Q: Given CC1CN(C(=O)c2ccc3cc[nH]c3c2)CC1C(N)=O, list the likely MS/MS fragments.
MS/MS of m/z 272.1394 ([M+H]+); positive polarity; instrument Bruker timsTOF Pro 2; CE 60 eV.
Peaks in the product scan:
89.0389 [34]
116.0499 [100]
133.0766 [3]
144.0447 [10]
